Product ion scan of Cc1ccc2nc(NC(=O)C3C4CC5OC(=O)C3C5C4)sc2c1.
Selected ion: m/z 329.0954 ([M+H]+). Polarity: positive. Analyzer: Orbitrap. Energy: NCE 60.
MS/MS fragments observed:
77.0385;25 [C6H5+]
91.0541;217 [C7H7+]
93.0697;474 [C7H9+]
95.0489;86 [C6H7O+]
105.0446;32
165.0480;1000 [C8H9N2S+]
217.0431;21 [C11H9N2OS+]
245.0381;62 [C12H9N2O2S+]
